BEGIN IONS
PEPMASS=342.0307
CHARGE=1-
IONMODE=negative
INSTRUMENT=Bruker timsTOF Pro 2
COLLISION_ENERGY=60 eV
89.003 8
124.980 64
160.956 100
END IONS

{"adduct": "[M-H]-", "formula": "C15H15Cl2NO4", "smiles": "O=C(O)C1(C(=O)N2CCC(Oc3ccc(Cl)c(Cl)c3)C2)CC1"}
